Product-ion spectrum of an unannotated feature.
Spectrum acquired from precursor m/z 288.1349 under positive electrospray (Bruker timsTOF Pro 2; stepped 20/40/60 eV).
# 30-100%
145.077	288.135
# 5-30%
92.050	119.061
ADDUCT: [M+H]+
FORMULA: C15H17N3O3
NAME: methyl 1-[({8-methylimidazo[1,2-a]pyridin-2-yl}methyl)carbamoyl]cyclopropane-1-carboxylate
SMILES: COC(=O)C1(C(=O)NCc2cn3cccc(C)c3n2)CC1
